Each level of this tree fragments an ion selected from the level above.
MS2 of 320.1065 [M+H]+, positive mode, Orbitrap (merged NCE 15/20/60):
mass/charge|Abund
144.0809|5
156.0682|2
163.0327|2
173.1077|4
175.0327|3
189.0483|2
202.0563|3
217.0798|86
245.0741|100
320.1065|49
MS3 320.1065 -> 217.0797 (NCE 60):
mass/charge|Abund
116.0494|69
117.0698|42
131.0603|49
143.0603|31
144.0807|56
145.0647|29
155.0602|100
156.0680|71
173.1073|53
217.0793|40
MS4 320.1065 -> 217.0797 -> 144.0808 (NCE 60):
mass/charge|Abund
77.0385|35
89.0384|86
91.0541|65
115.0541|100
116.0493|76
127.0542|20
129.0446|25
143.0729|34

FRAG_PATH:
C15H18N3O3S+ -(C3H5NO3)-> C12H13N2S+ -(C2H3NS)-> C10H10N+
- Empirical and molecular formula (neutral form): C15H17N3O3S
- Enter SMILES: N#Cc1cc2c(nc1SCC(=O)NCC(=O)O)CCCCC2
